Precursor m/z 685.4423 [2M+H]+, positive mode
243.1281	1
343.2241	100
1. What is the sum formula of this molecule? C18H26N6O
2. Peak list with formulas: 343.2241 C18H27N6O+
3. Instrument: Bruker timsTOF Pro 2
4. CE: 20 eV
5. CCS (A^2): 267.7
